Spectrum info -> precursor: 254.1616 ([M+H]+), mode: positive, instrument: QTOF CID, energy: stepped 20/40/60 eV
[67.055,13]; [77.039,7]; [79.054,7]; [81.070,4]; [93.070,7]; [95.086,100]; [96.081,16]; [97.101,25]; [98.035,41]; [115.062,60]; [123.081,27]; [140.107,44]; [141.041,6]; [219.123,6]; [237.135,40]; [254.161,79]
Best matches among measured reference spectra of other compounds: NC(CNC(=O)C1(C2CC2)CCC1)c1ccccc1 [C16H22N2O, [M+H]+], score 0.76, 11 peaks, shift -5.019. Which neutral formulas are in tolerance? C11H19N5O2 (+1.8 ppm), C9H24N3O3P (-4.8 ppm), C10H24ClN3O2 (-5.5 ppm), C10H23NO6 (+7.1 ppm); 6 CHNOPSFCl formulas within 10 ppm. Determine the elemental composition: C11H19N5O2. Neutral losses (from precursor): H3N (ammonia) to 237.135. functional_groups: amide; primary amine. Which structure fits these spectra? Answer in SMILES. CC1(N)CCCCC1C(=O)NCc1n[nH]c(=O)[nH]1.
